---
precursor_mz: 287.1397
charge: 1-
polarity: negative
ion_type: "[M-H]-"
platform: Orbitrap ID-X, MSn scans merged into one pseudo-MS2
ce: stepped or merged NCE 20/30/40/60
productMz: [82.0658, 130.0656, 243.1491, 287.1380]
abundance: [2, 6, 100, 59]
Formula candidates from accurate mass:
C13H24ClF3O (+0.7 ppm), C16H20N2O3 (-1.4 ppm), C11H21ClN6O (+1.5 ppm), C7H22FN6O3P (-1.8 ppm), C10H21N6O2P (+2.1 ppm); 13 CHNOPSFCl formulas within 5 ppm
Neutral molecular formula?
C16H20N2O3
Fragmentation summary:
243.1491 C15H19N2O-; 130.0656 C9H8N-
Which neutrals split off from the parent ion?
CO2 (carbon dioxide) to 243.1491
Sum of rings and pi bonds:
8
How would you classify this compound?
Organic acids and derivatives > Carboxylic acids and derivatives
Identify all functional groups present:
carboxylic acid; amide; benzene ring; indole
In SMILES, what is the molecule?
CCC(C)C(NC(=O)c1ccc2c(ccn2C)c1)C(=O)O
